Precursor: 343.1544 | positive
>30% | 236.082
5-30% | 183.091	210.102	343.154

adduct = [M+H]+
neutral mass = 342.1481
candidate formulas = C15H25F3O3S (-1.5 ppm), C21H18N4O (-2.7 ppm), C13H20ClFN8 (-3.6 ppm), C10H23FN6O4S (-4.2 ppm), C18H27FOS2 (-4.7 ppm); 26 CHNOPSFCl formulas within 5 ppm
formula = C21H18N4O
smiles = O=C(NCc1ccccc1)Nc1c(-c2ccccc2)nc2ccccn12
name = 1-BENZYL-3-{2-PHENYLIMIDAZO[1,2-A]PYRIDIN-3-YL}UREA
instrument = Orbitrap ID-X
collision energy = 30% (normalized)
